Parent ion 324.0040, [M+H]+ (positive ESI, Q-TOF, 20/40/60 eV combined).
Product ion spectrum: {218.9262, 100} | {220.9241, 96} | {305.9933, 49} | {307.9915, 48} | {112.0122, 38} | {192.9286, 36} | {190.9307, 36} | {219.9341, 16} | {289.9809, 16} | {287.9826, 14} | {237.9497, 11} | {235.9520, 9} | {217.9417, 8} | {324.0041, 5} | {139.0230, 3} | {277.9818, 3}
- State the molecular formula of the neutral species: C11H12BrF2NO3
- Compound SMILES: CC(O)C(CO)NC(=O)c1cc(F)cc(Br)c1F
- Compound: 3-bromo-N-[(2R,3R)-1,3-dihydroxybutan-2-yl]-2,5-difluorobenzamide
